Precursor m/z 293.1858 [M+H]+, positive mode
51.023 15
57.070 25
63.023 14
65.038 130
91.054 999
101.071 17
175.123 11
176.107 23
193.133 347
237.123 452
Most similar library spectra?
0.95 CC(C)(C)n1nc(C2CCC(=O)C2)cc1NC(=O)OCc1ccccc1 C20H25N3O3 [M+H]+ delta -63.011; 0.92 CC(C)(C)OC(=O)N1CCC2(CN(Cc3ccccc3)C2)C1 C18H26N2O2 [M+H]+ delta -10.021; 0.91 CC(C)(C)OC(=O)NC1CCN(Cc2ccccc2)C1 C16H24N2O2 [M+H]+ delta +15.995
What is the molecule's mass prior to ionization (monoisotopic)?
292.1787
Candidate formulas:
C14H26F2N2S (+0.2 ppm), C16H24N2O3 (-0.6 ppm), C13H25FN2O4 (-4.5 ppm); 7 CHNOPSFCl formulas within 5 ppm
Which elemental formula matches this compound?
C16H24N2O3
Give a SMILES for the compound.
C(NC1CN(C(=O)OC(C)(C)C)CC1O)c1ccccc1
MS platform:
Orbitrap ID-X, MSn scans merged into one pseudo-MS2
Energy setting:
NCE 15/20/40/60 merged
